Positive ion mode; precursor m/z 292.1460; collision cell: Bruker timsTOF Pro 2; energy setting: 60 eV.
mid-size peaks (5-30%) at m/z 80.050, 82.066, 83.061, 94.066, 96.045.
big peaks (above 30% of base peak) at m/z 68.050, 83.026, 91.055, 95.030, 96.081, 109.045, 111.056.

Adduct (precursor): [M+H]+. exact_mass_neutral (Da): 291.1383. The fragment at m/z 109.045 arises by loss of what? C8H13N3O2. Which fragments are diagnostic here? 109.045 = fluorobenzyl. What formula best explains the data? C15H18FN3O2. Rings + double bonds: 8. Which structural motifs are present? tertiary amine, benzene ring, pyrrolidine, aryl fluoride. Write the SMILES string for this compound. Cc1noc(C2CCN(CCOc3ccccc3F)C2)n1.
